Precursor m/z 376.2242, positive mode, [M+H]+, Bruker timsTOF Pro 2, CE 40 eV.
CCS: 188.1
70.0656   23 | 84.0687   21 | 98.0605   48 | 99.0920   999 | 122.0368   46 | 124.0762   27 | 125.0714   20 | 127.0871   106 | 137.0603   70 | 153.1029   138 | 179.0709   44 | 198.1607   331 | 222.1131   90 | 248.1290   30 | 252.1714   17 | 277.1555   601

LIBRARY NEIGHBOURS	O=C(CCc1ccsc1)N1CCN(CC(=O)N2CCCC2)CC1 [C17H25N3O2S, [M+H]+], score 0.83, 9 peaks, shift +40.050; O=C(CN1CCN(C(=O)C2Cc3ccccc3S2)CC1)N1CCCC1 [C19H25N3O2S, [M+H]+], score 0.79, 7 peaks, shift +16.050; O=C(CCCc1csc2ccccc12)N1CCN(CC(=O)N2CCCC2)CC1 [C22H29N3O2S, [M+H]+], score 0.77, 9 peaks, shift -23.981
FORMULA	C20H29N3O4
FRAGMENTS	277.1555 C15H21N2O3+; 198.1607 C10H20N3O+; 153.1029 C8H13N2O+; 127.0871 C6H11N2O+; 99.0920 C5H11N2+
DIAGNOSTIC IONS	70.0656 = pyrrolinium (proline/pyrrolidine immonium)
GROUPS	amide; methoxy; tertiary amine; benzene ring; piperazine; pyrrolidine
SMILES	O(CCC(=O)N1CCN(CC(=O)N2CCCC2)CC1)c1ccccc1OC
